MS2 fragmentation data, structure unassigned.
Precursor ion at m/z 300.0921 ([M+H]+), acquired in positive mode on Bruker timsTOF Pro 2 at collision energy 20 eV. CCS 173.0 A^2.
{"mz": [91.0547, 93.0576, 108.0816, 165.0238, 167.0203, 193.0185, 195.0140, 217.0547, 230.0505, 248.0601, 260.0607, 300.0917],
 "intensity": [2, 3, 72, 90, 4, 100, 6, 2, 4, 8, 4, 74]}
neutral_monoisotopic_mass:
299.0841
Give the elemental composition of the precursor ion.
C14H14N5OS+
What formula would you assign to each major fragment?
260.0607 C11H10N5OS+; 248.0601 C10H10N5OS+; 230.0505 C10H8N5S+; 193.0185 C7H5N4OS+; 165.0238 C6H5N4S+; 108.0816 C7H10N+; 93.0576 C6H7N+
Which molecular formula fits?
C14H13N5OS
What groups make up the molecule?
amide; thiazole; alkyne
Identify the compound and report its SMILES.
C#CCN(CC#CC)C(=O)Cc1csc(-c2nnc[nH]2)n1
